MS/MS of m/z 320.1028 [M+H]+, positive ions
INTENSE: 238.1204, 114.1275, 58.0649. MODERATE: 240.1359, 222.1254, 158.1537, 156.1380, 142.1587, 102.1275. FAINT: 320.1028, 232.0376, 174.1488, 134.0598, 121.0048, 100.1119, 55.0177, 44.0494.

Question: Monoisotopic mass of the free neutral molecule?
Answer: 319.0950
Question: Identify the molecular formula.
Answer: C9H23NO7P2
Question: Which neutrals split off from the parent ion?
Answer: H3O4P (phosphoric acid) to 222.1254
Question: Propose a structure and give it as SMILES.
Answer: CCCCCN(C)CCC(O)(P(=O)(O)O)P(=O)(O)O
Question: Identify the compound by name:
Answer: Ibandronic Acid
Question: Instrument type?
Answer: Orbitrap ID-X
Question: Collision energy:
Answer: merged NCE 20/30/60
